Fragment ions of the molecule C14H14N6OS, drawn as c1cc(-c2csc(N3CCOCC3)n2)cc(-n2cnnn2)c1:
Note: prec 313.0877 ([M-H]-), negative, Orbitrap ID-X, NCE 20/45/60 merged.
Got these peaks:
```
134.0240(31)
135.0316(84)
162.0549(40)
163.0629(870)
164.0707(48)
285.0539(61)
313.0863(999)
```
